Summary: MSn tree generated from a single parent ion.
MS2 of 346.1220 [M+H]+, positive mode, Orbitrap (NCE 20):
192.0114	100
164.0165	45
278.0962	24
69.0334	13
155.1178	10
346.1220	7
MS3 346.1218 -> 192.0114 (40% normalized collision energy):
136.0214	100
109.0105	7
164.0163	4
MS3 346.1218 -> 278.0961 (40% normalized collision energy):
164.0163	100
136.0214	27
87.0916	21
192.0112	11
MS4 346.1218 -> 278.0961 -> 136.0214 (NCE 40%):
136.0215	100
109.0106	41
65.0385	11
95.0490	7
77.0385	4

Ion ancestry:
C17H20N3O3S+ -(C8H14N2O)-> C9H6NO2S+
C17H20N3O3S+ -(C4H4O)-> C13H16N3O2S+ -(C6H10N2O2)-> C7H6NS+
Q: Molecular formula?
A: C17H19N3O3S
Q: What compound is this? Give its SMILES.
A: C(=O)(C1CC1)N1CCN(C(=O)Cn2c(=O)sc3ccccc32)CC1
